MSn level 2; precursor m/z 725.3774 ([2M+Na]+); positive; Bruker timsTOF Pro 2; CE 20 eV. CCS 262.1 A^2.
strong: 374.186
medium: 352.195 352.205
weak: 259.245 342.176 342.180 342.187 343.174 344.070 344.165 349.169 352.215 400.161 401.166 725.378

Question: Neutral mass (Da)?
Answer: 351.1947
Question: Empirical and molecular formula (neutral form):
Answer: C21H25N3O2
